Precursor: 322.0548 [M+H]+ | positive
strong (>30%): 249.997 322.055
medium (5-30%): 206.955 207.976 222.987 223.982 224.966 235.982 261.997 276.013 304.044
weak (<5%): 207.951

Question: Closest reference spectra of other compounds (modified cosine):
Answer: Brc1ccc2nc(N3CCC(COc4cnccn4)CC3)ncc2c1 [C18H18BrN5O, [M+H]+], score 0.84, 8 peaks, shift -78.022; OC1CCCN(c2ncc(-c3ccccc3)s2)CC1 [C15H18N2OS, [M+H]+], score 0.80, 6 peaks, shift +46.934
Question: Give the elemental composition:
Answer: C14H16BrN3O
Question: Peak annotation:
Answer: 304.044 C14H15BrN3+; 249.997 C10H9BrN3+; 235.982 C9H7BrN3+
Question: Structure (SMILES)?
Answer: OCC1CCCN(c2ncc3cc(Br)ccc3n2)C1
Question: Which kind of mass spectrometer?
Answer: Orbitrap ID-X, MSn scans merged into one pseudo-MS2
Question: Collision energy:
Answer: merged NCE 20/40/45/60
